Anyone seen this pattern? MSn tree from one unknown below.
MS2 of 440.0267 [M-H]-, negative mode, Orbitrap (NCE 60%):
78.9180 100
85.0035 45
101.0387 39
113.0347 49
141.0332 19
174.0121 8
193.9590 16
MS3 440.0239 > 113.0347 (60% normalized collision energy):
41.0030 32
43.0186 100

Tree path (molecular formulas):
C20H15BrN3O4- -(C16H10BrNO2)-> C4H5N2O2-
Formula: C20H16BrN3O4
Smiles: CCOC(=O)C1=NNC2(c3ccccc3)C(=O)N(c3cccc(Br)c3)C(=O)C12
